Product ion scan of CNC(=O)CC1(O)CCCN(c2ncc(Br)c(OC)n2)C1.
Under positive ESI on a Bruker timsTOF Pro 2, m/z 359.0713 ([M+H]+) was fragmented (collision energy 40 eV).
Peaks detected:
peaks <- data.frame(mz = c(79.055, 81.071, 110.061, 110.097, 138.092, 186.951, 203.978, 215.977, 267.002, 268.008, 282.024, 286.020, 310.019, 341.061),
  abundance = c(0.02, 0.04, 0.02, 0.02, 0.11, 0.10, 0.04, 0.27, 0.02, 0.03, 1.00, 0.02, 0.09, 0.03))
Collision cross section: 171.1
